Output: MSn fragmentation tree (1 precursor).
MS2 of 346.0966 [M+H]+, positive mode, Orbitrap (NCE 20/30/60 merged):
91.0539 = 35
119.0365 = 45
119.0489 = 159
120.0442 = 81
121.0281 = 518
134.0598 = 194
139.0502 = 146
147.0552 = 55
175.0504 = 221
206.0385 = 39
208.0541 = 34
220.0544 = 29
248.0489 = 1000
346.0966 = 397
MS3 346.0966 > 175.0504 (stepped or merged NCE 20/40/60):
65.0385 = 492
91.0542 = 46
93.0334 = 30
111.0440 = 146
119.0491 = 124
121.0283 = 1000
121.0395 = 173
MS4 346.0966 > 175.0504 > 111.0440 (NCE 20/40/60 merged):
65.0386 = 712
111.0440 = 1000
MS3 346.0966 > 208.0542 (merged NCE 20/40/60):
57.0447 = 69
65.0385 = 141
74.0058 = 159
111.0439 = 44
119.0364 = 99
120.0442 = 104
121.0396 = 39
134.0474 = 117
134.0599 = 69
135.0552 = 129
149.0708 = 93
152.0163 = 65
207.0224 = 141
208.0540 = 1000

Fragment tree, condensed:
C15H16N5O3S+ -(C6H6N2O2)-> C9H10N3OS+
{"formula": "C15H15N5O3S", "smiles": "Cc1cc(NC(=O)CSc2nnc(-c3ccc(O)cc3)n2C)no1"}
